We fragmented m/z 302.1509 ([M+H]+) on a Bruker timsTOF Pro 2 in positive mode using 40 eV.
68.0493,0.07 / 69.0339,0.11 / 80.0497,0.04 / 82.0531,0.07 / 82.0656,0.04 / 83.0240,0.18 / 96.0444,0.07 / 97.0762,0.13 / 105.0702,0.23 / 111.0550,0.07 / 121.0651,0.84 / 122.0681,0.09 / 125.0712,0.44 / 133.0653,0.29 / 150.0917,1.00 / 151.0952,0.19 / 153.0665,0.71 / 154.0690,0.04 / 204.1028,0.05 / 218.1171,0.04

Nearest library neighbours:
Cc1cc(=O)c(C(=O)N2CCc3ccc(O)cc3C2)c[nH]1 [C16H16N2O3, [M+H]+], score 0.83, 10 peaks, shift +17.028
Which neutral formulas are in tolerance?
C11H22F3N3OS (+0.2 ppm), C13H20FN3O4 (-0.5 ppm), C8H21ClFN7O2 (+2.3 ppm), C16H19N3O3 (+3.3 ppm), C13H23N3O3S (-7.9 ppm); 30 CHNOPSFCl formulas within 10 ppm
Anyone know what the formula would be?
C16H19N3O3
Proposed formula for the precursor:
C16H20N3O3+
Precursor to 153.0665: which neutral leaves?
C9H11NO
Q: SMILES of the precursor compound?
Cc1noc(CCCC(=O)N2CCc3ccc(O)cc3C2)n1
Title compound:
1-(7-hydroxy-1,2,3,4-tetrahydroisoquinolin-2-yl)-4-(3-methyl-1,2,4-oxadiazol-5-yl)butan-1-one
